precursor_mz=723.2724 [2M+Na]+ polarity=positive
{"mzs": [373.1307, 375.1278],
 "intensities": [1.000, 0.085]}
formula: C16H22N4O3S
precursor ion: C32H44N8NaO6S2+
instrument: Bruker timsTOF Pro 2
collision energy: 20 eV
ccs: 256.1
